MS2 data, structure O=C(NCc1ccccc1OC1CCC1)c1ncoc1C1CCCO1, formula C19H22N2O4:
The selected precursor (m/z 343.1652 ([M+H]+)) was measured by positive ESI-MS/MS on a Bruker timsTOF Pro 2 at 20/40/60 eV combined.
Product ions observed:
# Big peaks [30-100%]
343.166 [C19H23N2O4+] / 161.097 [C11H13O+] / 133.066 [C9H9O+] / 119.050 [C8H7O+] / 107.050 [C7H7O+] / 91.055 [C7H7+]
# Mid-size peaks [5-30%]
183.077 [C8H11N2O3+] / 166.051 [C8H8NO3+]
Ion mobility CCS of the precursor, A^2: 182.1
